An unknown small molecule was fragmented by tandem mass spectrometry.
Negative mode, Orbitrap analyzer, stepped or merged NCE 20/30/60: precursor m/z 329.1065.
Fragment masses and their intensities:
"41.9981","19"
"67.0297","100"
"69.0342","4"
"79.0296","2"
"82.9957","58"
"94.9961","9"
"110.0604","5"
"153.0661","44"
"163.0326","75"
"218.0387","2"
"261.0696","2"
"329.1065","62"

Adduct [M-H]- -> M = 329.1065 + 1.0073 = 330.1138 Da
5 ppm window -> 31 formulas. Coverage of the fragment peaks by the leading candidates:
C9H15FN10OS +0.8 ppm, 85%
C11H19ClN8S -1.3 ppm, 91%
C16H18N4O2S -3.8 ppm, 100%
C8H20ClFN8OS -4.7 ppm, 100%
Candidate C16H18N4O2S preferred (-3.8 ppm, RDBE 10); candidates such as C8H20ClFN8OS achieve the same coverage only with more heteroatom kinds.
Taking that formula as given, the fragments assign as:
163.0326 C8H7N2S-, loss of C8H10N2O2
153.0661 C7H9N2O2-, loss of C9H8N2S
110.0604 C6H8NO-, loss of C10H9N3OS
94.9961 C5H3S-, loss of C11H14N4O2
82.9957 C4H3S-, loss of C12H14N4O2
67.0297 C3H3N2-, loss of C13H14N2O2S
41.9981 CNO-, loss of C15H17N3OS; cyanate
This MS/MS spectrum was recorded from Cc1onc(C)c1CC(=O)NCC(c1cccs1)n1cccn1, which has the formula C16H18N4O2S.
Exact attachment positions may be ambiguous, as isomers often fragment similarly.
